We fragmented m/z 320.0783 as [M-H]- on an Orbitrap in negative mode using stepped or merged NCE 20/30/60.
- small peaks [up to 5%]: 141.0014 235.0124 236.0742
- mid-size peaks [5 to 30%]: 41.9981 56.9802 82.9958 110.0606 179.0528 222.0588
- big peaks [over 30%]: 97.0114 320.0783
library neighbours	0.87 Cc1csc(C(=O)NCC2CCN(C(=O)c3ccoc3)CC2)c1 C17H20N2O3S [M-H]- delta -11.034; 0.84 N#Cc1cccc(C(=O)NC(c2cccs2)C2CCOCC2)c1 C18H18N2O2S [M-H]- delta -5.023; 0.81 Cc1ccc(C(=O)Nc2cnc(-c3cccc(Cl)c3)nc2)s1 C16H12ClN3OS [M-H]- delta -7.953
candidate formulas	C16H19NO2S2 (-0.4 ppm), C12H16FNO8 (-1.3 ppm), C16H11N5O3 (-1.9 ppm), C15H19Cl2F2N (-2.1 ppm), C10H17Cl2N7O (-4.9 ppm); 33 CHNOPSFCl formulas within 5 ppm
formula	C16H19NO2S2
fragments	222.0588 C11H12NO2S-, 110.0606 C6H8NO-, 97.0114 C5H5S-, 82.9958 C4H3S-, 41.9981 CNO-
diagnostic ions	41.9981 = cyanate
groups	amide; thiophene
smiles	Cc1csc(C(=O)NC(c2cccs2)C2CCOCC2)c1
